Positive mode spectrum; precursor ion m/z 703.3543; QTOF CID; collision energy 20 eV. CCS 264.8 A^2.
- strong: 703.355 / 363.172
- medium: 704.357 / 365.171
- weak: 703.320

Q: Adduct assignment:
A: [2M+Na]+
Q: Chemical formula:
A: C17H28N2O3S
